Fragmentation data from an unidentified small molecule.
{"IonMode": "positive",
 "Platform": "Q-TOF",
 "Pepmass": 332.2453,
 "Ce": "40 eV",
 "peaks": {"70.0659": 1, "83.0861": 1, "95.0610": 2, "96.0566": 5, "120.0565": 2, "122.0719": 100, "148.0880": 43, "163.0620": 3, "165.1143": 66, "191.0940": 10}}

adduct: [M+H]+
neutral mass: 331.2372
precursor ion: C18H30N5O+
fragments: 191.0940 C9H11N4O+; 165.1143 C8H13N4+; 163.0620 C7H7N4O+; 148.0880 C8H10N3+; 122.0719 C6H8N3+; 96.0566 C4H6N3+
formula: C18H29N5O
rdbe: 7
groups: aniline nitrogen; urea; piperazine
name: N-(4-propylcyclohexyl)-4-(pyridazin-3-yl)piperazine-1-carboxamide
smiles: CCCC1CCC(NC(=O)N2CCN(c3cccnn3)CC2)CC1
